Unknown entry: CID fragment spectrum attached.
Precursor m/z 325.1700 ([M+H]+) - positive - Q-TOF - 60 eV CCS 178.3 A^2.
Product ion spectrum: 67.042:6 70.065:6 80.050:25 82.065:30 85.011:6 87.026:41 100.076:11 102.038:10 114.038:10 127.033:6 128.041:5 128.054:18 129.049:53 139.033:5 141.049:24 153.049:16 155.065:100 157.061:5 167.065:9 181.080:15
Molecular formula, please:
C15H24N4O2S
Deduced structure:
n1c(N2CCN(CC(=O)N3CCOCC3)CC2)sc(C)c1C
